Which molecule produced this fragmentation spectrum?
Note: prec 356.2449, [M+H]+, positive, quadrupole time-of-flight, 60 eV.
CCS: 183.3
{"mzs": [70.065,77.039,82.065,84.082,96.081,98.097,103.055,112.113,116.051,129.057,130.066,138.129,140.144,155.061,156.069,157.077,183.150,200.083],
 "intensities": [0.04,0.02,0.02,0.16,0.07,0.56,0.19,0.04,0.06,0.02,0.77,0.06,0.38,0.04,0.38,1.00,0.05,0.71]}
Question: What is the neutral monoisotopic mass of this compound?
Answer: 355.2372
Question: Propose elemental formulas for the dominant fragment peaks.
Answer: 200.083 C11H10N3O+, 157.077 C10H9N2+, 156.069 C10H8N2+, 140.144 C9H18N+, 116.051 C8H6N+, 98.097 C6H12N+, 96.081 C6H10N+, 84.082 C5H10N+
Question: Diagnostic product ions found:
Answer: 84.082 = tetrahydropyridinium (piperidine type)
Question: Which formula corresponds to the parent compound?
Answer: C20H29N5O
Question: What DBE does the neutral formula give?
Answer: 9
Question: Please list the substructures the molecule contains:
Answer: tertiary amine, urea, benzene ring, piperidine, imidazole
Question: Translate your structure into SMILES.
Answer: C(=O)(NCc1ccccc1-n1ccnc1)NC1CCN(CCCC)CC1
